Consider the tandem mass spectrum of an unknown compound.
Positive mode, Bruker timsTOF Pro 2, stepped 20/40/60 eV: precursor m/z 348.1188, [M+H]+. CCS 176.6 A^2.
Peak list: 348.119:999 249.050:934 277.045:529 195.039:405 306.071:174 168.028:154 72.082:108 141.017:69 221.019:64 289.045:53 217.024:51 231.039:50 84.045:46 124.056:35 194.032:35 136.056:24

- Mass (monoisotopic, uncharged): 347.1104
- Annotated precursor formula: C17H19FN3O2S+
- Top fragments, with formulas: 306.071 C14H13FN3O2S+; 277.045 C13H10FN2O2S+; 249.050 C12H10FN2OS+; 195.039 C9H8FN2S+; 72.082 C4H10N+
- Propose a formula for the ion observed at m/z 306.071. C14H13FN3O2S+
- Losses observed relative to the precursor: C3H6 (propene) to 306.071
- Elemental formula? C17H18FN3O2S
- RDB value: 10
- Substructures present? amide, lactam, benzene ring, thiazole, aryl fluoride
- Putative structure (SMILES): CC(C)N1CC(C(=O)Nc2scnc2-c2ccc(F)cc2)CC1=O
